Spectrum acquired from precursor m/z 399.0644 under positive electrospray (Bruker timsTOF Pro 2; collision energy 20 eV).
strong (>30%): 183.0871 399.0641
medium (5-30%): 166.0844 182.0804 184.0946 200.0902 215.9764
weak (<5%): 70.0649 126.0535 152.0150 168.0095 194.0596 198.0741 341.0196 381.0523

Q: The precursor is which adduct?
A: [M+H]+
Q: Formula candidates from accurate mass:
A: C15H10F4N6OS (-0.4 ppm), C15H11ClN10S (-1.5 ppm), C16H12F2N2O8 (+2.4 ppm), C14H14F4N2O5S (+2.9 ppm), C11H12FN10O2PS (-4.0 ppm); 241 CHNOPSFCl formulas within 10 ppm
Q: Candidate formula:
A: C14H14F4N2O5S
Q: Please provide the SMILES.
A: CC1CN(S(=O)(=O)c2cc3oc(=O)[nH]c3cc2F)CC(CC(F)(F)F)O1
Q: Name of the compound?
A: 5-fluoro-6-{[2-methyl-6-(2,2,2-trifluoroethyl)morpholin-4-yl]sulfonyl}-2,3-dihydro-1,3-benzoxazol-2-one
